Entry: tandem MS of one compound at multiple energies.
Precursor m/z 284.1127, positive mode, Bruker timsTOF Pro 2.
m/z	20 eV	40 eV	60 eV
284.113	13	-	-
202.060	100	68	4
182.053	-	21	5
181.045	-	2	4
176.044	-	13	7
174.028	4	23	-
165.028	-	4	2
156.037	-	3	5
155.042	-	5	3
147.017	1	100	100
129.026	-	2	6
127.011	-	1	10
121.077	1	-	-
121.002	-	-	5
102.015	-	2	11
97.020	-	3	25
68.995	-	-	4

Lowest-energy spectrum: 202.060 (C8H7F3N3+) on top. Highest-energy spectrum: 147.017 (C5H2F3N2+) on top.
Adduct: [M+H]+
Fragments: 202.060 C8H7F3N3+; 182.053 C8H6F2N3+; 176.044 C6H5F3N3+; 174.028 C6H3F3N3+; 147.017 C5H2F3N2+; 127.011 C5HF2N2+
Formula: C12H12F3N5
Smiles: Cc1cnn(C2CN(c3nccc(C(F)(F)F)n3)C2)c1
